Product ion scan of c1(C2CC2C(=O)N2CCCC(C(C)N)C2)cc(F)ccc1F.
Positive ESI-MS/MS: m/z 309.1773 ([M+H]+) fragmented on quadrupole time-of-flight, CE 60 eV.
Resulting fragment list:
{"productMz": [112.113, 127.036, 133.046, 151.036, 153.052], "rel_int": [64, 1000, 723, 265, 303]}
Ion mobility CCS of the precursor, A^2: 174.4
